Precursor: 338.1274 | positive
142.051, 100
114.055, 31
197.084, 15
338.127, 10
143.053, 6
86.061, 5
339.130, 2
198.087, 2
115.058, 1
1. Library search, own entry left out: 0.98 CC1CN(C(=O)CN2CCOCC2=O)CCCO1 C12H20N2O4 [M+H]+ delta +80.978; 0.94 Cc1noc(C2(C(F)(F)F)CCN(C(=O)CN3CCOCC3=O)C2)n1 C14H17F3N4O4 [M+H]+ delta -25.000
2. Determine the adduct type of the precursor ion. [M+H]+
3. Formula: C16H20ClN3O3
4. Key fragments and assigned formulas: 197.084 C10H14ClN2+; 142.051 C6H8NO3+; 114.055 C5H8NO2+
5. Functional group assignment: amide; lactam; aniline nitrogen; benzene ring; piperazine; morpholine; aryl chloride
6. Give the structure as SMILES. C(=O)(CN1CCOCC1=O)N1CCN(c2cccc(Cl)c2)CC1
7. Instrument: Bruker timsTOF Pro 2
8. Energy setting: 20 eV
9. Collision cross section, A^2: 174.3
